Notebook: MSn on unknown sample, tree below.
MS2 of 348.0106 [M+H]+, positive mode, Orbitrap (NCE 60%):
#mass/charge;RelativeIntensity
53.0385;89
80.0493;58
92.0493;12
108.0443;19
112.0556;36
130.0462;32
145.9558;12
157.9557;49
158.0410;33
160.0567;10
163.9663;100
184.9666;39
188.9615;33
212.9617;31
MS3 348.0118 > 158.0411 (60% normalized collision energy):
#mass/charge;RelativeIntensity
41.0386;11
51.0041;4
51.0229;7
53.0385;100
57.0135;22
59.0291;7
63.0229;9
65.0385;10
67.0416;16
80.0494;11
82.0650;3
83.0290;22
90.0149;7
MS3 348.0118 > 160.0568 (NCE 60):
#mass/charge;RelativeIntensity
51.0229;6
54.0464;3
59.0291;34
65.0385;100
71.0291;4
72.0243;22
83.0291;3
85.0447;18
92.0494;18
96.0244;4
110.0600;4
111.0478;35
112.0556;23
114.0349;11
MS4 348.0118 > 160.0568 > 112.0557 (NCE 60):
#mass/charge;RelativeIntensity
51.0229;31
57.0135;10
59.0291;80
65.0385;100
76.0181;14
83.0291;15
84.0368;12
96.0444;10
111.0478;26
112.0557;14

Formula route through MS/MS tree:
C13H10Cl2F2N3O2+ -(C6H4Cl2N2O)-> C7H6F2NO+
C13H10Cl2F2N3O2+ -(C6H2Cl2N2O)-> C7H8F2NO+ -(CHFO)-> C6H7FN+
Deduce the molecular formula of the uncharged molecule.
C13H9Cl2F2N3O2
Identity:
2-cyclopropyl-N-(3,5-dichloropyridin-2-yl)-4-(difluoromethyl)-1,3-oxazole-5-carboxamide
What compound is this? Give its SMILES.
O=C(Nc1ncc(Cl)cc1Cl)c1oc(C2CC2)nc1C(F)F
